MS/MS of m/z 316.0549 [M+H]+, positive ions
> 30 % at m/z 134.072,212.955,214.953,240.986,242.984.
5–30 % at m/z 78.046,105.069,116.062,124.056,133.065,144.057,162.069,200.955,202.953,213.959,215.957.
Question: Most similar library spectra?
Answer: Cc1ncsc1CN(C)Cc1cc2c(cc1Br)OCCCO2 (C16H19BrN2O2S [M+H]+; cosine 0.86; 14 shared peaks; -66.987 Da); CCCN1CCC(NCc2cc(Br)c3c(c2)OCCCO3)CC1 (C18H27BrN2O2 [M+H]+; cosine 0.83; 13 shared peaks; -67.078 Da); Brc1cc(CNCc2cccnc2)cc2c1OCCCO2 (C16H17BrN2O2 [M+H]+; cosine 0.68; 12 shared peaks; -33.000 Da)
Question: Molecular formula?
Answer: C13H18BrNO3
Question: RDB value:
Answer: 5
Question: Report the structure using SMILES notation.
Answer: CC(CO)NCc1cc(Br)c2c(c1)OCCCO2
Question: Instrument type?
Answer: Bruker timsTOF Pro 2
Question: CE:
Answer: 40 eV
Question: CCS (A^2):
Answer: 169.0
